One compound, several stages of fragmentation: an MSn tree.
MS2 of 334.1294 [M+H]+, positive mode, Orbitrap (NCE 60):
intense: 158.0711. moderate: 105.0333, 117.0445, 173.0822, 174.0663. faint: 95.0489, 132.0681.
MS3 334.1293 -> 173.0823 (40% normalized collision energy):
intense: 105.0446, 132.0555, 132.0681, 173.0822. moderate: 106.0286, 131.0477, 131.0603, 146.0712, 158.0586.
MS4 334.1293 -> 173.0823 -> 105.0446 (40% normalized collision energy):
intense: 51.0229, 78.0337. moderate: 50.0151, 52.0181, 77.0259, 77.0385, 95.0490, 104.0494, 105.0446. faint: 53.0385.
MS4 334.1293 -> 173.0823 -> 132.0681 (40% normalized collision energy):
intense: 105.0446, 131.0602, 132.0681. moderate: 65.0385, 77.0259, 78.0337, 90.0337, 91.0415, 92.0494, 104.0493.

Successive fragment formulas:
C18H16N5O2+ -(C9H7NO2)-> C9H9N4+ -(CHN2)-> C8H8N2+
formula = C18H15N5O2
smiles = c1cccc(C(=O)NCc2nc(-c3ccc4c(c3)ncn4C)no2)c1
name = N-{[3-(1-METHYL-1H-1,3-BENZODIAZOL-5-YL)-1,2,4-OXADIAZOL-5-YL]METHYL}BENZAMIDE
